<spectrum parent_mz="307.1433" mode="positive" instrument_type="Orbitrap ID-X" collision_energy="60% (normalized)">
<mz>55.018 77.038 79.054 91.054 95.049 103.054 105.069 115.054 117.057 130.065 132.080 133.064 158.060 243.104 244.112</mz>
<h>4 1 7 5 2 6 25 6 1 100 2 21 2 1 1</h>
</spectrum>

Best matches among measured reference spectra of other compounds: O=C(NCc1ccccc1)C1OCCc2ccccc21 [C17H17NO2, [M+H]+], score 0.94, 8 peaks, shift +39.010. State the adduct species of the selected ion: [M+H]+. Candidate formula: C19H18N2O2. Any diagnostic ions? 130.065 = indolylmethyl (quinolinium); 91.054 = benzyl/tropylium. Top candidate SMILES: O=C(Cc1c[nH]c2ccccc12)NC1c2ccccc2CC1O. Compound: N-[(1R,2S)-2-hydroxy-2,3-dihydro-1H-inden-1-yl]-2-(1H-indol-3-yl)acetamide.
